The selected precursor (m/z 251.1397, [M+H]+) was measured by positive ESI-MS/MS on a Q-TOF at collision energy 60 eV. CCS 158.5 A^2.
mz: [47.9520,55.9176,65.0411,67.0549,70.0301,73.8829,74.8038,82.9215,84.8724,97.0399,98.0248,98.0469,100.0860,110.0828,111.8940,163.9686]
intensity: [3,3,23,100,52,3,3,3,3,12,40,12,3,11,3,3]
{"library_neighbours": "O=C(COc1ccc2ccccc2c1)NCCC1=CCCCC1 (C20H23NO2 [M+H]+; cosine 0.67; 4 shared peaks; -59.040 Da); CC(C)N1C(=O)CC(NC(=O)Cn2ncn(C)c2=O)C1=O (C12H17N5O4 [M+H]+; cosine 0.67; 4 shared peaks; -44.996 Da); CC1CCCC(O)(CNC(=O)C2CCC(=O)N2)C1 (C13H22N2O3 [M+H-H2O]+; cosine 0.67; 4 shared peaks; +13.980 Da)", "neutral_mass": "250.1317", "candidate_formulas": "C10H19FN2O4 (-1.8 ppm), C13H18N2O3 (+2.7 ppm), C11H15FN6 (-7.2 ppm); 10 CHNOPSFCl formulas within 10 ppm", "formula": "C13H18N2O3", "fragments": "110.0828 C6H10N2+; 98.0469 C4H6N2O+; 97.0399 C4H5N2O+; 67.0549 C5H7+", "smiles": "CC(C)N1C(=O)CC(NC(=O)C2CC=CC2)C1=O"}
